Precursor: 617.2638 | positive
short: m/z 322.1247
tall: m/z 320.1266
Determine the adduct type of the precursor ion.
[2M+Na]+
Molecular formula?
C18H19NO3
Formula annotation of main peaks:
320.1266 C18H19NNaO3+
Which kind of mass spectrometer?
Bruker timsTOF Pro 2
Energy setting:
20 eV
CCS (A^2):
260.5
